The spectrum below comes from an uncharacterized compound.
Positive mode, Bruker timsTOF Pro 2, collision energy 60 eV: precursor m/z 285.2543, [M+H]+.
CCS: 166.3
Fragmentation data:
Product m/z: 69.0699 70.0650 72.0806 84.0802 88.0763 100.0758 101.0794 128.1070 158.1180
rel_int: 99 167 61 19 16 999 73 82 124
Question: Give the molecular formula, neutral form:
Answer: C16H32N2O2
Question: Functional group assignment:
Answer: alcohol; secondary amine; tertiary amine; morpholine
Question: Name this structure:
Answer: 1-[(2,4-dimethylcyclohexyl)amino]-2-methyl-3-(morpholin-4-yl)propan-2-ol
Question: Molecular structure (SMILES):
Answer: C1(NCC(C)(O)CN2CCOCC2)CCC(C)CC1C
